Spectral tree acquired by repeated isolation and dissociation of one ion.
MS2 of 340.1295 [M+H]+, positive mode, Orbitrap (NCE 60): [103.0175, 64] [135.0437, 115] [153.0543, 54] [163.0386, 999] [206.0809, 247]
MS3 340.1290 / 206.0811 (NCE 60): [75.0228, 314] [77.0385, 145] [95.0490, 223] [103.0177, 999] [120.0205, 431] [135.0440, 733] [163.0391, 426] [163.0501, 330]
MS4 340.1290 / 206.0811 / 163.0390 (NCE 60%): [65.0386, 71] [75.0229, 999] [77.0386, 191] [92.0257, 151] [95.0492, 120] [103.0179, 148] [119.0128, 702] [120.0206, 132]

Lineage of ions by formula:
C18H18N3O4+, minus C7H6N2O gives C11H12NO3+, minus C2H5N gives C9H7O3+
Question: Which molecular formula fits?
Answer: C18H17N3O4
Question: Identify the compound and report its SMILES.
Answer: COC(=O)c1ccc(C(=O)NCCn2cc(-c3ccco3)cn2)cc1
